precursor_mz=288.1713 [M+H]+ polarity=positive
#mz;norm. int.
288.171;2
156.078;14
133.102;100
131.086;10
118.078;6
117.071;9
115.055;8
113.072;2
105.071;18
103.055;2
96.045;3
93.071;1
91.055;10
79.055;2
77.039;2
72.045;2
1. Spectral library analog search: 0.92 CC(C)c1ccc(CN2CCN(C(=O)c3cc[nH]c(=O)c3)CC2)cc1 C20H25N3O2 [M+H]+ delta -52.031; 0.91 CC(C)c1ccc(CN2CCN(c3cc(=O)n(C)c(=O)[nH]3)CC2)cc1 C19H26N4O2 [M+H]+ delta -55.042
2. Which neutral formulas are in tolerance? C8H23ClFN7O (+1.3 ppm), C7H23FN7O2P (+1.9 ppm), C16H21N3O2 (+2.3 ppm), C13H25ClF3N (+4.4 ppm), C11H22ClN7 (+5.2 ppm); 14 CHNOPSFCl formulas within 10 ppm
3. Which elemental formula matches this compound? C16H21N3O2
4. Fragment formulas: 156.078 C6H10N3O2+, 133.102 C10H13+, 105.071 C8H9+
5. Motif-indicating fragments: 91.055 = benzyl/tropylium; 77.039 = phenyl
6. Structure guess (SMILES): Cc1cc(C)cc(C(C)NC(=O)NCc2cc(C)no2)c1
7. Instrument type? Bruker timsTOF Pro 2
8. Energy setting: 20/40/60 eV combined
9. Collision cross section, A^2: 170.2
